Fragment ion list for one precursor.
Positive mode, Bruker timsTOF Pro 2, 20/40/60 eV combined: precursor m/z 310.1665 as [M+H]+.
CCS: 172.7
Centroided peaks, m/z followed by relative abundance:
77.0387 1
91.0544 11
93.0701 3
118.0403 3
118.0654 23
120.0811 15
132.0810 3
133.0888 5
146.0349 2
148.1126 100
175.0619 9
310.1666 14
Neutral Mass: 309.1590
Precursor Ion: C17H20N5O+
Fragments: 175.0619 C8H7N4O+, 148.1126 C10H14N+, 120.0811 C8H10N+, 118.0654 C8H8N+, 91.0544 C7H7+
Diagnostic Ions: 91.0544 = benzyl/tropylium
Formula: C17H19N5O
Rdbe: 11
Groups: amide; aniline nitrogen; benzene ring; imidazole
Name: N-({2-[ethyl(methyl)amino]phenyl}methyl)imidazo[1,2-a]pyrazine-8-carboxamide
Smiles: CCN(C)c1ccccc1CNC(=O)c1nccn2ccnc12
